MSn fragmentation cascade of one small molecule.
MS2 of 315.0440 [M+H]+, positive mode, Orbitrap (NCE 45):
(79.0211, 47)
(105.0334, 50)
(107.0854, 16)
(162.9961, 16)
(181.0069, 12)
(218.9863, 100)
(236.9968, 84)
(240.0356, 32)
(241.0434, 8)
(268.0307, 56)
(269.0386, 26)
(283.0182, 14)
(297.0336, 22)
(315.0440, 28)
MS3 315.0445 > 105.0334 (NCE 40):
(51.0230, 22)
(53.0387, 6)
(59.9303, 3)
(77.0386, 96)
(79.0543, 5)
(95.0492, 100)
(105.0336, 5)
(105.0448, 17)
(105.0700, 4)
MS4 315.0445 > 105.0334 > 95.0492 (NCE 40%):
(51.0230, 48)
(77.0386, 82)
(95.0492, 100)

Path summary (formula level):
C15H11N2O4S+ -(C8H6N2O3S)-> C7H5O+
formula: C15H10N2O4S
smiles: Nc1c(C(=O)c2ccccc2)sc2[nH]c(=O)c(C(=O)O)cc12
